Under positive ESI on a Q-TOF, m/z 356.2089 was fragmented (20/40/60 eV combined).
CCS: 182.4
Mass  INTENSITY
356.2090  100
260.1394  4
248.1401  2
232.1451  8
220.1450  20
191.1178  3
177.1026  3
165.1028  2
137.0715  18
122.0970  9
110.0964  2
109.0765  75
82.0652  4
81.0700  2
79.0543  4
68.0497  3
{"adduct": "[M+H]+", "neutral_mass": "355.2008", "precursor_ion": "C19H26N5O2+", "fragments": "232.1451 C13H18N3O+, 220.1450 C12H18N3O+, 137.0715 C7H9N2O+, 122.0970 C8H12N+, 109.0765 C6H9N2+", "formula": "C19H25N5O2", "rdbe": "10", "groups": "amide; pyrrolidine; pyrazole", "smiles": "Cc1cc(C)n(CC(=O)N2CC3CCCC3(c3nnc(C4CC4)o3)C2)n1"}
